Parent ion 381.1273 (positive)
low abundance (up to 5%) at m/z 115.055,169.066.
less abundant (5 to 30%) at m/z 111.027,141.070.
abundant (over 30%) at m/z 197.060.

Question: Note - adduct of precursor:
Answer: [M+H]+
Question: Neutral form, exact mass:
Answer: 380.1195
Question: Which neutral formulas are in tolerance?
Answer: C21H20N2O3S (+1.5 ppm), C13H24N4O5S2 (+3.2 ppm), C15H25ClN2O5S (+7.2 ppm), C21H17FN2O4 (+7.3 ppm), C17H22ClN4O2P (+8.2 ppm); 147 CHNOPSFCl formulas within 10 ppm
Question: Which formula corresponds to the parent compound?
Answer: C21H20N2O3S
Question: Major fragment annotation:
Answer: 197.060 C13H9O2+, 141.070 C11H9+, 111.027 C6H7S+
Question: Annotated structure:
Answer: c1ccccc1Oc1ccc(C(=O)NCC(=O)NCCc2cccs2)cc1
Question: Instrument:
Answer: Bruker timsTOF Pro 2
Question: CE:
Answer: 40 eV
Question: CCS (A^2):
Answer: 199.7
